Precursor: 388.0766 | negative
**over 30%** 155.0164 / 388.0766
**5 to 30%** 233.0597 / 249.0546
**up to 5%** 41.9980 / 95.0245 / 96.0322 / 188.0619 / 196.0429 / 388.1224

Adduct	[M-H]-
Formula	C18H16FN3O4S
Fragments	96.0322 C4H4N2O-
Smiles	Cc1ccc(S(=O)(=O)n2ccn(CC(=O)Nc3cccc(F)c3)c2=O)cc1
Instrument	Orbitrap ID-X
Collision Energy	NCE 20%
